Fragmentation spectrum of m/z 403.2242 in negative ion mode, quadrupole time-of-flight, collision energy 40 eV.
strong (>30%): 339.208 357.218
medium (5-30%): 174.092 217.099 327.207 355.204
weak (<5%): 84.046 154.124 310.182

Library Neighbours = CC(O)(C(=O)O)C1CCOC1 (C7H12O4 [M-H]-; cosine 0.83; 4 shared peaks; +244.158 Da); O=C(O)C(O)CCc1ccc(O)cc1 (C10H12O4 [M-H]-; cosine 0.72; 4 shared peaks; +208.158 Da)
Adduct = [M+HCOO]-
Candidate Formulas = C21H30N2O3 (+1.0 ppm), C17H34F3O2P (+3.2 ppm), C18H31F5O (-9.8 ppm); 29 CHNOPSFCl formulas within 10 ppm
Formula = C21H30N2O3
Fragments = 357.218 C21H29N2O3-, 339.208 C21H27N2O2-, 327.207 C20H27N2O2-, 310.182 C20H24NO2-, 217.099 C12H13N2O2-, 174.092 C11H12NO-
Groups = amide; lactam; alcohol; benzene ring
Smiles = O=C(NCC1(CCO)CCCCC1)c1cccc(CN2CCCC2=O)c1
